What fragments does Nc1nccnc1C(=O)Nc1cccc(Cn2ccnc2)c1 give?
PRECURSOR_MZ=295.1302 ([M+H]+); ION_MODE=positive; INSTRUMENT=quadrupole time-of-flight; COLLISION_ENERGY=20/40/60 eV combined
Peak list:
# s, > 30 %
227.094 [C12H11N4O+], 295.131 [C15H15N6O+]
# m, 5–30 %
94.041 [C4H4N3+], 132.046 [C8H6NO+], 157.075 [C10H9N2+], 182.072 [C11H8N3+], 183.070, 184.086 [C11H10N3+], 185.081 [C10H9N4+], 210.067 [C12H8N3O+]
# w, ≤ 5 %
198.069, 200.082 [C11H10N3O+]
